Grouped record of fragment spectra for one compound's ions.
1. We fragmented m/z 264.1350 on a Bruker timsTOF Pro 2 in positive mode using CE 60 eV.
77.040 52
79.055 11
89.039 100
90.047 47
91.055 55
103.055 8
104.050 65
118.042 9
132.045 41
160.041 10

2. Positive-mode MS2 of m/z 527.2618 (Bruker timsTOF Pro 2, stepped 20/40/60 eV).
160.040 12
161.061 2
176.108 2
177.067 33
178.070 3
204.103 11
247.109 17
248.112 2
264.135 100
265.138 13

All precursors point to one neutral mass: 263.1277 from 264.1350 as [M+H]+, 263.1273 from 527.2618 as [2M+H]+.
1. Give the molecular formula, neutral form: C13H17N3O3
2. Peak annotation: from the [2M+H]+ precursor, 264.135 C13H18N3O3+, 247.109 C13H15N2O3+, 204.103 C12H14NO2+, 177.067 C9H9N2O2+, 160.040 C9H6NO2+
3. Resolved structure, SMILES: NC(=O)NCc1ccc(C(=O)N2CCOCC2)cc1
